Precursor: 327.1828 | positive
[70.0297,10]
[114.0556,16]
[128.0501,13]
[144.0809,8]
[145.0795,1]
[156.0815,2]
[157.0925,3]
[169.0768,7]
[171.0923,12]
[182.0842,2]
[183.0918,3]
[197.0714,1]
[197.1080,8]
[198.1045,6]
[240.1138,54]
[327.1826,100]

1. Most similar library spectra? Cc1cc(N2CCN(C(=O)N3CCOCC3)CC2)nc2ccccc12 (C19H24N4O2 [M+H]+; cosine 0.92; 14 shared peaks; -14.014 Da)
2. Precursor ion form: [M+H]+
3. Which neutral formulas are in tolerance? C11H22N10S (+1.7 ppm), C18H22N4O2 (+3.8 ppm), C10H27ClN8S (-3.9 ppm), C15H28F2O3S (+8.6 ppm); 31 CHNOPSFCl formulas within 10 ppm
4. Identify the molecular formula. C18H22N4O2
5. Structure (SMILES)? O=C(N1CCOCC1)N1CCN(c2ccc3ccccc3n2)CC1
6. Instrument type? Bruker timsTOF Pro 2
7. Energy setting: 20/40/60 eV combined
8. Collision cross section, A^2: 174.1
